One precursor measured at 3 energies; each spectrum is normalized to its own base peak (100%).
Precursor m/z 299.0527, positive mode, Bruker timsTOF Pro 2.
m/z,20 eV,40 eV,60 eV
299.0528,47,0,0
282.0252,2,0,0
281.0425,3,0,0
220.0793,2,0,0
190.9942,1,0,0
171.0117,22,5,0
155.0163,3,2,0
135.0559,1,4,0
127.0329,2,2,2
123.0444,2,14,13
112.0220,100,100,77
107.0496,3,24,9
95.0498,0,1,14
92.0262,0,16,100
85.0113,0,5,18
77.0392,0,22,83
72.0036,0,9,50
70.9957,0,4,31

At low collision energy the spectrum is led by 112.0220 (C5H6NS+); at high energy, 92.0262 (C6H4O+) takes over.
- Which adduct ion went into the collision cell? [M+H]+
- Product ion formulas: 171.0117 C7H7O3S+; 112.0220 C5H6NS+; 107.0496 C7H7O+; 95.0498 C6H7O+; 92.0262 C6H4O+; 77.0392 C6H5+
- Best-fit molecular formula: C12H14N2O3S2
- Proposed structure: COc1ccc(S(=O)(=O)NCc2nc(C)cs2)cc1
